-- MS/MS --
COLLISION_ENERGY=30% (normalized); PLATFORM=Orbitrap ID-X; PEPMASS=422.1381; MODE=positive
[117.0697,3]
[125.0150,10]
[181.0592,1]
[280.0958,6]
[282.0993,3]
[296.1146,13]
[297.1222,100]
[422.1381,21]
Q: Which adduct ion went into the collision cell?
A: [M+H]+
Q: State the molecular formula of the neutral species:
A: C22H20ClN5O2
Q: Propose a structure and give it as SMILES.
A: Cn1c(=O)[nH]c(=O)c2c1nc(N1CCc3ccccc3C1)n2Cc1ccccc1Cl
